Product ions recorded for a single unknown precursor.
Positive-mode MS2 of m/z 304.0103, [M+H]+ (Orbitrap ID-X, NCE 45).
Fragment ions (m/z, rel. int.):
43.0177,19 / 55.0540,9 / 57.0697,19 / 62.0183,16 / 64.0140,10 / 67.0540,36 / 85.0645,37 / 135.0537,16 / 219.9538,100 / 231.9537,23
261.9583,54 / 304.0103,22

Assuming [M+H]+, what neutral mass results? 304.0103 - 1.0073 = 303.0030 Da.
Elemental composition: C10H14BrN3OS, -3.5 ppm, RDBE 5.
Taking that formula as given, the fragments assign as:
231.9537 C6H7BrN3S+, loss of C4H8O
219.9538 C5H7BrN3S+, loss of C5H8O
85.0645 C5H9O+, loss of C5H6BrN3S
67.0540 C5H7+, loss of C5H8BrN3OS
57.0697 C4H9+, loss of C6H6BrN3OS; butyl cation
55.0540 C4H7+, loss of C6H8BrN3OS
43.0177 C2H3O+, loss of C8H12BrN3S
Conclusion: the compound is CSc1ncc(Br)c(NCC2CCCO2)n1, formula C10H14BrN3OS.
